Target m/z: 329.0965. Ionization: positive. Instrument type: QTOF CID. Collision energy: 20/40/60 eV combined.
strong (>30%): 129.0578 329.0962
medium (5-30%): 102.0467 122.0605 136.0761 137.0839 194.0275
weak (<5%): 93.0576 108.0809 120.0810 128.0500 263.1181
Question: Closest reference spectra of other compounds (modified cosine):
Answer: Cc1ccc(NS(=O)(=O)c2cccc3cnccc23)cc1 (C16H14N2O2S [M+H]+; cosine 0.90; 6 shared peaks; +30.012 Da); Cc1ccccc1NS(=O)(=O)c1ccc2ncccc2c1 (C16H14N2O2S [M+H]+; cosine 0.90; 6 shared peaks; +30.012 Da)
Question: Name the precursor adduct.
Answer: [M+H]+
Question: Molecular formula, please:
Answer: C17H16N2O3S
Question: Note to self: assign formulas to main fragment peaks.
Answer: 194.0275 C9H8NO2S+; 137.0839 C8H11NO+; 136.0761 C8H10NO+; 129.0578 C9H7N+; 102.0467 C8H6+
Question: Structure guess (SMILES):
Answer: Cc1ccc(NS(=O)(=O)c2cccc3ncccc23)c(C)c1O
